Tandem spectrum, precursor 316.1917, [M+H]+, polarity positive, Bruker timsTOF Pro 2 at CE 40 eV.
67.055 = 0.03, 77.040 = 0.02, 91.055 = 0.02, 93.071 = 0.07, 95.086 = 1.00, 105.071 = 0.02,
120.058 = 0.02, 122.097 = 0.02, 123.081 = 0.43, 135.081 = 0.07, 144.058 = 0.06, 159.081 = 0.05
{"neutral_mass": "315.1834", "formula": "C19H25NO3", "fragments": "144.058 C10H8O+, 135.081 C9H11O+, 123.081 C8H11O+, 95.086 C7H11+, 93.071 C7H9+", "rdbe": "8", "smiles": "C1(O)CC(c2cccc(OC)c2)N(C(=O)C(C)=C2CCCC2)C1"}
